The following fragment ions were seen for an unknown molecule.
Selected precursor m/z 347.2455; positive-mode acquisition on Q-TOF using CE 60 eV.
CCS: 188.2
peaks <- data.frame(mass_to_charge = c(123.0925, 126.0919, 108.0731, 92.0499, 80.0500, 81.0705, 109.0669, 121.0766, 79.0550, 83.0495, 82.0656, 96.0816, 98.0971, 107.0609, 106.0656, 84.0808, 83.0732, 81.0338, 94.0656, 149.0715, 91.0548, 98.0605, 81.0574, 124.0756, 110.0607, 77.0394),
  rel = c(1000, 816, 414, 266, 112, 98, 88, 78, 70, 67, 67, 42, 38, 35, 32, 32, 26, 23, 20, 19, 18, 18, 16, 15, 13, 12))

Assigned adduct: [M+H]+. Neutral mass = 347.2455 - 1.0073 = 346.2382 Da.
Within 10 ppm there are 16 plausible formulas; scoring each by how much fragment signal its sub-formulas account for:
C16H31FN4O3 +0.6 ppm, 74%
C17H35N2O3P -0.9 ppm, 72%
C19H30N4O2 +3.9 ppm, 85%
C16H34N4O2S -5.8 ppm, 72%
C12H27FN10O +8.3 ppm, 84%
Fragment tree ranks C19H30N4O2 first (+3.9 ppm, RDBE 7).
Explaining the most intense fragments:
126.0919 C7H12NO+, loss of C12H19N3O
123.0925 C7H11N2+, loss of C12H20N2O2
121.0766 C7H9N2+, loss of C12H22N2O2
109.0669 C7H9O+, loss of C12H22N4O
92.0499 C6H6N+, loss of C13H25N3O2
81.0705 C6H9+, loss of C13H22N4O2
80.0500 C5H6N+, loss of C14H25N3O2
Verdict: O=C(CC1CCCN(C(=O)NCC(C)C)C1)N(C)c1ccc(C)cn1 (formula C19H30N4O2).
